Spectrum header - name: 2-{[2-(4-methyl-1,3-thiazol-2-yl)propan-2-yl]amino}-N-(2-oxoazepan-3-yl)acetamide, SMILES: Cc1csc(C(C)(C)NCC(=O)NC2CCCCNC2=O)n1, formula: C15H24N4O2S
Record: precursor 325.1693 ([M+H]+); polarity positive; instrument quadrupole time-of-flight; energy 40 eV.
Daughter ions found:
mz,intensity,formula
70.065,2,C4H8N+
73.011,4,
84.081,12,C5H10N+
98.060,4,C5H8NO+
100.022,2,C4H6NS+
129.103,24,C6H13N2O+
140.053,100,C7H10NS+
142.049,6,
169.098,2,C8H13N2O2+
169.134,3,C9H17N2O+
226.155,3,C11H20N3O2+
